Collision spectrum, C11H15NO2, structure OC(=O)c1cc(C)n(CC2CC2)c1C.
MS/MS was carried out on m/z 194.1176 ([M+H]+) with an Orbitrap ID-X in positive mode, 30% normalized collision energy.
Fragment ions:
strong (>30%): 108.0805 [C7H10N+] 96.0805 [C6H10N+] 55.0540 [C4H7+]
medium (5-30%): 150.1275 [C10H16N+] 148.0868 140.0704 [C7H10NO2+]
weak (<5%): 194.1176 [C11H16NO2+] 152.0704 [C8H10NO2+] 135.1041 [C9H13N+] 122.0962 [C8H12N+] 122.0598 [C7H8NO+] 53.0384 [C4H5+]
